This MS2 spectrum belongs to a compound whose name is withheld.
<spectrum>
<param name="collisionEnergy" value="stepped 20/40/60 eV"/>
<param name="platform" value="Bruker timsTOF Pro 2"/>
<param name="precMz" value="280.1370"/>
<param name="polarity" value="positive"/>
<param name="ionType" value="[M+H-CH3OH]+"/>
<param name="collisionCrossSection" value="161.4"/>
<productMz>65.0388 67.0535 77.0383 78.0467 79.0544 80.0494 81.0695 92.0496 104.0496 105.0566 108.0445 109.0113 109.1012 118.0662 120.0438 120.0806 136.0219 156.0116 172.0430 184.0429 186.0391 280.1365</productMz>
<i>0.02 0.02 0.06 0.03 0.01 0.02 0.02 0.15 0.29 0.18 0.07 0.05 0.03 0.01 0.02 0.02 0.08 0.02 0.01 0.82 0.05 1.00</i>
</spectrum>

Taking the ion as [M+H-CH3OH]+, the neutral mass is 280.1370 + 31.0189 = 311.1559 Da.
For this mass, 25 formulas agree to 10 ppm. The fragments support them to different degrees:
C14H19F2N5O +0.6 ppm, 85%
C16H25NO3S +1.4 ppm, 86%
C10H26N5O2PS +4.7 ppm, 66%
Spectrum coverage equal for C16H25NO3S and C14H19F2N5O. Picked C16H25NO3S, +1.4 ppm, RDBE 5.
Identify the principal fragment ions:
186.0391 C11H8NS+, loss of C4H14O2
184.0429 C8H10NO2S+, loss of C7H12
136.0219 C7H6NS+, loss of C8H16O2
109.0113 C6H5S+, loss of C9H17NO2
105.0566 C7H7N+, loss of C8H15O2S
104.0496 C7H6N+, loss of C8H16O2S
92.0496 C6H6N+, loss of C9H16O2S
77.0383 C6H5+, loss of C9H17NO2S; phenyl
Structure: c1(NCC2(CCOC)CCCC2)ccccc1S(C)(=O)=O (C16H25NO3S).
